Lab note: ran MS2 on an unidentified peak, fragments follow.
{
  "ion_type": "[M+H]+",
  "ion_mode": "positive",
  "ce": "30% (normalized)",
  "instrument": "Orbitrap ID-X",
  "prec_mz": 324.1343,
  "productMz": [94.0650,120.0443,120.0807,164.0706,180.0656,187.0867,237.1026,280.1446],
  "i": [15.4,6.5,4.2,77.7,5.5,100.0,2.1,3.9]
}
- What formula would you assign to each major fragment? 187.0867 C11H11N2O+, 164.0706 C9H10NO2+, 94.0650 C6H8N+
- From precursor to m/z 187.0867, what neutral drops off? C7H7NO2
- What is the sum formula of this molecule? C18H17N3O3
- Double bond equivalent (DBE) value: 12
- What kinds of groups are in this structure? ester; benzene ring; pyridine; pyrimidine
- Molecular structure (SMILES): c1cccc2nc(C)n(CCOC(=O)c3ccc(C)nc3)c(=O)c12
- Identify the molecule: 2-(2-methyl-4-oxo-3(4H)-quinazolinyl)ethyl 6-methylnicotinate
